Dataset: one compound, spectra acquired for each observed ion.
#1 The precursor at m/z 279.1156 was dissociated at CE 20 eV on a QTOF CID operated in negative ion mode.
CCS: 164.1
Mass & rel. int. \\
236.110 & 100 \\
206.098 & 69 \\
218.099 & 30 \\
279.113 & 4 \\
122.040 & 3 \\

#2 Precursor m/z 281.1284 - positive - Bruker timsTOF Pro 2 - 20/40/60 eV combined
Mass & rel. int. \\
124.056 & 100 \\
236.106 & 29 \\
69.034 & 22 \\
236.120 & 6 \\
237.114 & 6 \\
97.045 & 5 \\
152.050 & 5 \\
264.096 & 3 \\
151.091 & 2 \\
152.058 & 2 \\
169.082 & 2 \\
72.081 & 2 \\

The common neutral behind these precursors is 280.1229 from 279.1156 as [M-H]-, 280.1211 from 281.1284 as [M+H]+.
Formula: C14H17FN2O3
Fragments: from the [M+H]+ precursor, 237.114 C13H16FNO2+, 236.106 C13H15FNO2+, 124.056 C7H7FN+, 97.045 C6H6F+, 69.034 C4H5O+
Smiles: CC1OCCC1C(=O)NC(C(N)=O)c1ccc(F)cc1
Name: 2-(4-fluorophenyl)-2-[(2-methyloxolan-3-yl)formamido]acetamide
